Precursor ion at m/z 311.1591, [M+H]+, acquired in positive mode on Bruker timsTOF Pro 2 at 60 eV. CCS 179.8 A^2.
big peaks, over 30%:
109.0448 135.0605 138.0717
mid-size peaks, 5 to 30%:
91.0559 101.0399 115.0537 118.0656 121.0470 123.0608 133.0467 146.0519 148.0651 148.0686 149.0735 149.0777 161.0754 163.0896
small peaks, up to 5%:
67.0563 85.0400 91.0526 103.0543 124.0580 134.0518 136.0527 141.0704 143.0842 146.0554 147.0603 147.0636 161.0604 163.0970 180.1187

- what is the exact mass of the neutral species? 310.1515
- Which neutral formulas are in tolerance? C16H23FN2OS (+1.0 ppm), C17H24FO2P (+6.5 ppm), C11H26N4O2S2 (+6.8 ppm), C8H19F5N6O (-7.2 ppm); 31 CHNOPSFCl formulas within 10 ppm
- What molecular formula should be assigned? C16H23FN2OS
- Product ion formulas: 163.0896 C6H15N2OS+, 148.0686 C10H9F+, 138.0717 C8H9FN+, 135.0605 C9H8F+, 123.0608 C8H8F+, 118.0656 C8H8N+, 115.0537 C9H7+, 109.0448 C7H6F+
- Precursor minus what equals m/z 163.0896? C10H9F
- Diagnostic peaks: 109.0448 = fluorobenzyl
- Unsaturation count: 6
- Report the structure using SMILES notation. c1cc(F)ccc1C1CC(C)N(C(=O)C(N)CCSC)C1
